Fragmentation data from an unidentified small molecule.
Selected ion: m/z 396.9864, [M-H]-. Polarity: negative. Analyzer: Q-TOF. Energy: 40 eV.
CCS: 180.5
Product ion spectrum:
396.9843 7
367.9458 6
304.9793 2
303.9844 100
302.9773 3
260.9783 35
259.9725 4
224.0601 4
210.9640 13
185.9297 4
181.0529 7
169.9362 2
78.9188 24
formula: C15H15BrN2O4S
smiles: CCOc1cc(S(=O)(=O)Nc2ccccc2C(N)=O)ccc1Br
